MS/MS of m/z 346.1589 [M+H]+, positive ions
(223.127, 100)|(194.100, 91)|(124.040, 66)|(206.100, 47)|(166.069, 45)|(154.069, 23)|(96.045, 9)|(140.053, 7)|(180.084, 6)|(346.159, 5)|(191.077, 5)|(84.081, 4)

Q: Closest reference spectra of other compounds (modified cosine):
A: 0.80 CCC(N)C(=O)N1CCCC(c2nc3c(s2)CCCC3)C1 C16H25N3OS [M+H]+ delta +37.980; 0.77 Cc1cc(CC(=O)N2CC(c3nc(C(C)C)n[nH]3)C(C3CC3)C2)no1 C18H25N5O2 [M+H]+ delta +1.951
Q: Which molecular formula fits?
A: C18H23N3O2S
Q: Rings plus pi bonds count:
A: 9
Q: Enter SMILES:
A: Cc1cc(CC(=O)N2CCCC(c3nc4c(s3)CCCC4)C2)no1
Q: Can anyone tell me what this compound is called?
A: 2-(5-methyl-1,2-oxazol-3-yl)-1-[3-(4,5,6,7-tetrahydro-1,3-benzothiazol-2-yl)piperidin-1-yl]ethan-1-one
Q: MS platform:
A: Bruker timsTOF Pro 2
Q: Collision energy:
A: 40 eV
Q: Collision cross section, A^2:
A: 174.8
